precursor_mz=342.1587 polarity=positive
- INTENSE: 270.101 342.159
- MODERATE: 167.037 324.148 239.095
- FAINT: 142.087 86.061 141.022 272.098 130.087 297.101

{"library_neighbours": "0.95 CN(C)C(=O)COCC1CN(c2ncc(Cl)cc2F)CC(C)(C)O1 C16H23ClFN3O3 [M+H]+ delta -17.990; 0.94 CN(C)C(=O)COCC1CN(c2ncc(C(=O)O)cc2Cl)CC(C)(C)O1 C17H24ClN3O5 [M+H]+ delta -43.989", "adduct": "[M+H]+", "candidate_formulas": "C14H23N5O3S (-2.2 ppm), C16H24ClN3O3 (+2.4 ppm), C14H21ClFN7 (-4.9 ppm), C14H28FNO3S2 (+5.7 ppm), C10H22F2N7O2P (-7.7 ppm); 44 CHNOPSFCl formulas within 10 ppm", "formula": "C16H24ClN3O3", "precursor_ion": "C16H25ClN3O3+", "fragments": "324.148 C16H23ClN3O2+, 270.101 C12H17ClN3O2+, 239.095 C12H16ClN2O+, 167.037 C8H8ClN2+, 142.087 C7H12NO2+, 86.061 C4H8NO+", "rdbe": "6", "smiles": "O1C(COCC(=O)N(C)C)CN(c2ncccc2Cl)CC1(C)C", "instrument": "Bruker timsTOF Pro 2", "collision_energy": "20 eV", "ccs": "175.4"}
